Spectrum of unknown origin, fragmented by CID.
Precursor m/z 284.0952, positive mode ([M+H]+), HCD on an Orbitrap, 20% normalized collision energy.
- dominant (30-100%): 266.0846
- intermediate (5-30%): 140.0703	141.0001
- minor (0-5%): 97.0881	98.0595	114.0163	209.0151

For [M+H]+ the neutral molecule weighs 284.0952 - 1.0073 = 283.0879.
Within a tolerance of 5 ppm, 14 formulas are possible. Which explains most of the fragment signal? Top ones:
C13H17NO4S +0.3 ppm, 98%
C11H11F2N5O2 -0.6 ppm, 92%
C8H18ClN5O2S +3.4 ppm, 92%
C7H18N5O3PS +4.0 ppm, 98%
Equal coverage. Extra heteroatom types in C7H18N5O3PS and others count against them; C13H17NO4S stands (+0.3 ppm, RDBE 6).
Which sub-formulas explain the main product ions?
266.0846 C13H16NO3S+, loss of water (H2O)
141.0001 C6H5O2S+, loss of C7H13NO2
140.0703 C7H10NO2+, loss of C6H8O2S
97.0881 C6H11N+, loss of C7H7O4S
Fragments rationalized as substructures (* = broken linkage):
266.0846 *C(=O)CC1CCCN(S(=O)(=O)c2ccccc2)C1
141.0001 *S(=O)(=O)c1ccccc1
140.0703 *N1CCCC(CC(=O)O)C1
97.0881 *CC1CCCN(*)C1
This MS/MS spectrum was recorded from C1CCC(CC(=O)O)CN1S(=O)(=O)c1ccccc1, which has the formula C13H17NO4S.
